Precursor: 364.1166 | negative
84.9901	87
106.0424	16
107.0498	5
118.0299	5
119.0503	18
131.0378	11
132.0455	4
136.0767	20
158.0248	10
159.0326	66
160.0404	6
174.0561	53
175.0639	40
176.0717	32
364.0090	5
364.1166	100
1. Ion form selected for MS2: [M-H]-
2. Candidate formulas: C19H18F3NO3 (0.0 ppm), C13H26ClF2NO4S (-0.1 ppm), C15H20N5O4P (-3.9 ppm), C16H19N3O7 (+4.3 ppm); 49 CHNOPSFCl formulas within 5 ppm
3. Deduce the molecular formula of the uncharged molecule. C19H18F3NO3
4. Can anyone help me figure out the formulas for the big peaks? 174.0561 C10H8NO2-, 159.0326 C9H5NO2-, 84.9901 CF3O-
5. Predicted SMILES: CN(Cc1cccc(O)c1)C(=O)C1CC1c1ccccc1OC(F)(F)F
6. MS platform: Orbitrap ID-X, MSn scans merged into one pseudo-MS2
7. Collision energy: stepped or merged NCE 20/40/45/60
